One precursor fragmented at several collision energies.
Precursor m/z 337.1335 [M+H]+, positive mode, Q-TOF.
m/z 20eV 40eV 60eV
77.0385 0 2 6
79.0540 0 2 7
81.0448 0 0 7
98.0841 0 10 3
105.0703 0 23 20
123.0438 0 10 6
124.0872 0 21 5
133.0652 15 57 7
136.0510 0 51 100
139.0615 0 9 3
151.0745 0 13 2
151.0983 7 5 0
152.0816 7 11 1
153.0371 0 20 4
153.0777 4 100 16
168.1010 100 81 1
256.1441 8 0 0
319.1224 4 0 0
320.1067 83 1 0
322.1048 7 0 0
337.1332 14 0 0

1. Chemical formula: C15H20N4O3S
2. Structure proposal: Cc1ccc(S(=O)(=O)Nc2c(C(C)C)n[nH]c2C(N)=O)cc1C
